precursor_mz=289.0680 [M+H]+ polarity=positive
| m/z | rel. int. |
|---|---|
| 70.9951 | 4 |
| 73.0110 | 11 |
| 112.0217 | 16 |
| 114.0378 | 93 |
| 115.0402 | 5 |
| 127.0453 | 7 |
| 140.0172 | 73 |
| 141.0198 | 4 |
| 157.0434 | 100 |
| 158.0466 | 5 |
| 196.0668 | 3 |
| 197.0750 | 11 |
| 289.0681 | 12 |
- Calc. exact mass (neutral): 288.0602
- Write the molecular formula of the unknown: C11H16N2O3S2
- Enter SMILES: Cc1nc(C)c(C(=O)NC2(C)CCS(=O)(=O)C2)s1
- Instrument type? Bruker timsTOF Pro 2
- Energy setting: 40 eV
- Collision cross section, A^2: 165.2
